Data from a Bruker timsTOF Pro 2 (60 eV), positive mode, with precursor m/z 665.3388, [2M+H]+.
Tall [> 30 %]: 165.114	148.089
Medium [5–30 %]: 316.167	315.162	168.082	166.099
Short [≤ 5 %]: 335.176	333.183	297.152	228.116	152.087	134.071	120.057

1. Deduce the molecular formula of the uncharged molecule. C17H21FN4O2
2. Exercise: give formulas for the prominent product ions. 315.162 C17H20FN4O+; 168.082 C9H11FNO+; 152.087 C9H11FN+; 134.071 C7H8N3+
3. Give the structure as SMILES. Cc1ccc(F)c(CC(=O)NCC2CC(c3nnc[nH]3)CC2O)c1
